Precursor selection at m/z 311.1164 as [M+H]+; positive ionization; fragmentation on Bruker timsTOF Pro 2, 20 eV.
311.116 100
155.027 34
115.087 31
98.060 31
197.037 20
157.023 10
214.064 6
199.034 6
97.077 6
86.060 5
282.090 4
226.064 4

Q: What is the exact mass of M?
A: 310.1084
Q: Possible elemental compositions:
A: C12H22O7S (+1.6 ppm), C15H19ClN2O3 (+2.3 ppm), C10H19FN4O4S (-6.4 ppm), C10H19ClF4N2O2 (+6.5 ppm), C16H14N4O3 (+8.2 ppm); 45 CHNOPSFCl formulas within 10 ppm
Q: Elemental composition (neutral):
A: C15H19ClN2O3
Q: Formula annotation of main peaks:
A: 214.064 C10H13ClNO2+, 197.037 C10H10ClO2+, 155.027 C8H8ClO+, 115.087 C5H11N2O+, 98.060 C5H8NO+
Q: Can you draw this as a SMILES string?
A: C(=O)(NC(CC(=O)OC)c1ccc(Cl)cc1)C1CCNC1
